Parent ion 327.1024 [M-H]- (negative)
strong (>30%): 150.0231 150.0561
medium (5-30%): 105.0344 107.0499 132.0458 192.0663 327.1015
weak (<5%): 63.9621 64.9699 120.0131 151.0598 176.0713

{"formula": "C14H20N2O5S", "fragments": "150.0561 C8H8NO2-, 150.0231 C4H8NO3S-, 132.0458 C8H6NO-", "rdbe": "6", "smiles": "Cc1ccc(C(=O)NCCS(=O)(=O)N2CCOCC2)c(O)c1", "name": "2-hydroxy-4-methyl-N-[2-(morpholine-4-sulfonyl)ethyl]benzamide", "instrument": "Bruker timsTOF Pro 2", "collision_energy": "20/40/60 eV combined", "ccs": "170.9"}
